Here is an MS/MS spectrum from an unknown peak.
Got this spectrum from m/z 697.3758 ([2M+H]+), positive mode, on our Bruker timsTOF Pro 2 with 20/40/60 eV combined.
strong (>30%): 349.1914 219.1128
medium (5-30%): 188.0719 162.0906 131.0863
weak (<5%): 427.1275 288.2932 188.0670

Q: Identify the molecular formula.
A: C22H24N2O2
Q: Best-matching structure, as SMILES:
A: CC(=O)N1CCc2cc(C(=O)N(C)C3CCCc4ccccc43)ccc21
